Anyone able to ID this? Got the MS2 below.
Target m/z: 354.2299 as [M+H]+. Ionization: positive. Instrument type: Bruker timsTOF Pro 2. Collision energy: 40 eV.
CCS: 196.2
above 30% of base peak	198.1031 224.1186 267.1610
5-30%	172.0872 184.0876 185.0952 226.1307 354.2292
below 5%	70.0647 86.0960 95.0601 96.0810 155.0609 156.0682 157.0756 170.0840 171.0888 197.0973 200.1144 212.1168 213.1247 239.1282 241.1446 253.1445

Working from [M+H]+: M = 354.2299 - 1.0073 = 353.2226 Da.
Q: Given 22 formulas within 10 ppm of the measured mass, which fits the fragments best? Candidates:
C17H28FN5O2 -0.2 ppm, 24%
C20H27N5O +3.0 ppm, 95%
C12H31N7O3S +4.9 ppm, 57%
Top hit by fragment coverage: C20H27N5O [+3.0 ppm, RDBE 10]
Sub-formulas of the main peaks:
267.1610 C16H19N4+, loss of C4H9NO
241.1446 C14H17N4+, loss of C6H11NO
224.1186 C14H14N3+, loss of C6H14N2O
198.1031 C12H12N3+, loss of C8H16N2O
184.0876 C11H10N3+, loss of C9H18N2O
172.0872 C10H10N3+, loss of C10H18N2O
157.0756 C10H9N2+, loss of C10H19N3O
156.0682 C10H8N2+, loss of C10H20N3O
96.0810 C6H10N+, loss of C14H18N4O
Compound: 2-[4-(2-phenylpyrimidin-4-yl)piperazin-1-yl]-N-propylpropanamide. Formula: C20H27N5O. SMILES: c1cccc(-c2nccc(N3CCN(C(C)C(=O)NCCC)CC3)n2)c1.
